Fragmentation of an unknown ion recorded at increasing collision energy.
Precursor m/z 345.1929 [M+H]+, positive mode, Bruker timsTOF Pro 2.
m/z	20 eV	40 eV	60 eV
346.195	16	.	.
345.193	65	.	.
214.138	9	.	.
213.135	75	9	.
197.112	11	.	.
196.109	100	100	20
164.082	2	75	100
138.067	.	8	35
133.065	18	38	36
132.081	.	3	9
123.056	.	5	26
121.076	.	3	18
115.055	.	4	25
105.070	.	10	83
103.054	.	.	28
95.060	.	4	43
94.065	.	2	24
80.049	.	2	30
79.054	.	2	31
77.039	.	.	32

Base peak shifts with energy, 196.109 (C9H14N3O2+) first, then 164.082 (C8H10N3O+) at the top of the ramp.
fragments: 213.135 C9H17N4O2+, 196.109 C9H14N3O2+, 164.082 C8H10N3O+, 138.067 C6H8N3O+, 133.065 C9H9O+, 123.056 C6H7N2O+, 121.076 C7H9N2+, 115.055 C9H7+
formula: C18H24N4O3
smiles: COCCn1nc(C)c(NC(=O)NC2c3ccccc3CC2O)c1C
